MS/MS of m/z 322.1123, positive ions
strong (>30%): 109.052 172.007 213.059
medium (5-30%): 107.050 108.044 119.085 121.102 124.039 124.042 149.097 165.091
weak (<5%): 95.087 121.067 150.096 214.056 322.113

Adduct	[M+H]+
Formula	C16H19NO4S
Fragments	213.059 C10H13O3S+; 172.007 C6H6NO3S+; 109.052 C6H7NO+; 108.044 C6H6NO+; 107.050 C7H7O+
Groups	phenol, methoxy, aniline nitrogen, sulfonamide, benzene ring
Name	N-(3-hydroxyphenyl)-2-methoxy-5-(propan-2-yl)benzene-1-sulfonamide
Smiles	c1(C(C)C)ccc(OC)c(S(=O)(=O)Nc2cccc(O)c2)c1
Instrument	Bruker timsTOF Pro 2
Collision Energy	20 eV
Ccs	173.8
